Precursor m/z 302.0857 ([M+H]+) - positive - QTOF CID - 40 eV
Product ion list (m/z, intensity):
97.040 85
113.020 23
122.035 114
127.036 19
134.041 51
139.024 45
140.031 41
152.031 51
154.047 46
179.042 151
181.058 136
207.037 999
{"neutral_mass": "301.0775", "precursor_ion": "C14H10F2N5O+", "fragments": "207.037 C10H5F2N2O+, 181.058 C9H7F2N2+, 179.042 C9H5F2N2+", "formula": "C14H9F2N5O", "rdbe": "12", "groups": "amide, benzene ring, pyrazole, aryl fluoride", "smiles": "O=C(Nc1cnccn1)c1ccn(-c2c(F)cccc2F)n1"}
